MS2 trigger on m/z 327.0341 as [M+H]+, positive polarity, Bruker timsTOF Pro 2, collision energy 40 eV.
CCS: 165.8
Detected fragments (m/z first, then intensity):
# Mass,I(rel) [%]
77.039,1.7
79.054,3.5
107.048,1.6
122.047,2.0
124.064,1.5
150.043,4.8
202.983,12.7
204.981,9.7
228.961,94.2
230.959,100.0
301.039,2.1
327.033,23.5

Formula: C13H15BrN2O3
Which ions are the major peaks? 228.961 C7H6BrN2O2+, 202.983 C6H8BrN2O+, 150.043 C7H6N2O2+
SMILES: Cn1cc(NC(=O)C2CC3CCC2O3)cc(Br)c1=O
